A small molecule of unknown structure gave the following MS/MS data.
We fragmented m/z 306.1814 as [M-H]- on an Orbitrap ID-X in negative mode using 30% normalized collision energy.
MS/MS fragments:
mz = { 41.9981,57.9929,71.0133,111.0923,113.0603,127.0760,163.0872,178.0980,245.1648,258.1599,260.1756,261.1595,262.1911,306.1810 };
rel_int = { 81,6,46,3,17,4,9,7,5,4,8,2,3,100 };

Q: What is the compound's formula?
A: C16H25N3O3
Q: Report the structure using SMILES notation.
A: C(CCCNC(=O)c1ccc(N(C)C)cc1)CCC(=O)NO
